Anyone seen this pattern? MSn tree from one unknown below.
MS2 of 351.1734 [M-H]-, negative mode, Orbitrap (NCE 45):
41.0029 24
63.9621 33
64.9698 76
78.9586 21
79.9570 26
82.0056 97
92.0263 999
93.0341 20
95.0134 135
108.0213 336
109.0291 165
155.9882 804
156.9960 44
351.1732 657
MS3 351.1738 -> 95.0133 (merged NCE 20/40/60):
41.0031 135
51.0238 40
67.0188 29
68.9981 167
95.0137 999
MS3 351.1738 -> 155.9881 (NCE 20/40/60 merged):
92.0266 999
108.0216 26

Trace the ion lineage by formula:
C18H27N2O3S- -(C12H23N2)-> C6H4O3S-
- Suggest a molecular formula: C18H28N2O3S
- What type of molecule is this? Benzene and substituted derivatives / Benzenesulfonamides
- Which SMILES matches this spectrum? CC1CCN(CCC2CCCN2S(=O)(=O)c2cccc(O)c2)CC1
